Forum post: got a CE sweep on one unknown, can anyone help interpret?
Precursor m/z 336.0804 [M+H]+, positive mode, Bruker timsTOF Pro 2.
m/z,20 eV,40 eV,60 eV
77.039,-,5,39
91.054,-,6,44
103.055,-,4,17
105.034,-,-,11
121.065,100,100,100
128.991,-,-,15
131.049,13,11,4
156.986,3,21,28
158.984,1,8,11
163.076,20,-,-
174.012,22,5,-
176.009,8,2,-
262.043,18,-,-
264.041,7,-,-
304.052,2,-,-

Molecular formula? C17H15ClFNO3. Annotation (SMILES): c1cccc(C(CC(=O)OC)NC(=O)c2cc(Cl)ccc2F)c1.
